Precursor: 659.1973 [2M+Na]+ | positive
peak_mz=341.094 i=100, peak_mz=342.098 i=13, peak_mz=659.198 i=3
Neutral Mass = 318.1038
Formula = C16H18N2O3S
Rdbe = 9
Instrument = Bruker timsTOF Pro 2
Collision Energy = 20 eV
Ccs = 244.0
